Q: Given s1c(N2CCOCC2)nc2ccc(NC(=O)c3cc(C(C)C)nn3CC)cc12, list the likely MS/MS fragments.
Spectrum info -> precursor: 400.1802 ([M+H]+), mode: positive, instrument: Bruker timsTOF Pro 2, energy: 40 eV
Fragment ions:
strong (>30%): 400.181 [C20H26N5O2S+] 262.065
medium (5-30%): 218.039 [C10H8N3OS+] 137.072 [C7H9N2O+] 372.150 [C18H22N5O2S+] 356.155 [C18H22N5OS+] 236.086 [C11H14N3OS+] 165.103 [C9H13N2O+] 97.077 [C5H9N2+] 139.124 [C8H15N2+] 328.123 [C16H18N5OS+]
weak (<5%): 354.138 [C18H20N5OS+]
Ion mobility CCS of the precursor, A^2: 213.1
